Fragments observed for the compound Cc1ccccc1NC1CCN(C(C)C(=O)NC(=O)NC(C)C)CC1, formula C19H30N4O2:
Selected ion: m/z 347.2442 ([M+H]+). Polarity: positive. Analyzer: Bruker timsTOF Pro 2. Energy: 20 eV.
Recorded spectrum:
153.1031 (57) C8H13N2O+
155.1189 (87) C8H15N2O+
181.0980 (259) C9H13N2O2+
217.1709 (45) C14H21N2+
262.1918 (85) C15H24N3O+
288.1712 (999) C16H22N3O2+
347.2453 (57) C19H31N4O2+
Ion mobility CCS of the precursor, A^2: 193.6
